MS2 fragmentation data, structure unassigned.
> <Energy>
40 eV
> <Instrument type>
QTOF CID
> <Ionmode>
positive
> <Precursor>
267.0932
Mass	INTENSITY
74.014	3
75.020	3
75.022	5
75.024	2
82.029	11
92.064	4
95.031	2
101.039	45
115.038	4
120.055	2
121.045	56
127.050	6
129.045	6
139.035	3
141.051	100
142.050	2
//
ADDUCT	[M+H]+
FORMULA	C13H12F2N2O2
SMILES	Cc1cc(C(=O)NC(C)c2ccc(F)cc2F)on1
